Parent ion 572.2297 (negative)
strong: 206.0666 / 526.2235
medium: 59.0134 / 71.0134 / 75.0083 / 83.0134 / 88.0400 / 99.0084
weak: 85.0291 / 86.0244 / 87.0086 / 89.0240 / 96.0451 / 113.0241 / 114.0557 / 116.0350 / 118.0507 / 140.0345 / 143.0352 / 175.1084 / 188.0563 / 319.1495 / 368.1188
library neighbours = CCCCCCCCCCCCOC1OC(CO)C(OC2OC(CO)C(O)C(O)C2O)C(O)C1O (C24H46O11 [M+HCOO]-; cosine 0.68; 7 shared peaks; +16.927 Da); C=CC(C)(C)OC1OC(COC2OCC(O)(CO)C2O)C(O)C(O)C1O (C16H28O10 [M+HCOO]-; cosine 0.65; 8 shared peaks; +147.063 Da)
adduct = [M+HCOO]-
candidate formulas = C18H38F4N5O4PS (-0.6 ppm), C20H37N3O13 (-2.2 ppm), C22H39FNO10P (+3.7 ppm), C20H41Cl2F2N3O6 (-4.8 ppm); 149 CHNOPSFCl formulas within 5 ppm
formula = C20H37N3O13
fragments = 526.2235 C20H36N3O13-, 206.0666 C7H12NO6-, 88.0400 C3H6NO2-, 75.0083 C2H3O3-, 59.0134 C2H3O2-
diagnostic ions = 113.0241 = hexuronic-acid or hexose ring fragment, 59.0134 = acetate or sugar cross-ring ion
class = Organooxygen compounds / Carbohydrates and carbohydrate conjugates
name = hygromycin b
smiles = CNC1CC(N)C(O)C(OC2OC(CO)C(O)C3OC4(OC(C(N)CO)C(O)C(O)C4O)OC23)C1O
reported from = Streptomyces hygroscopicus
instrument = Orbitrap ID-X
collision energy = merged NCE 15/20/60
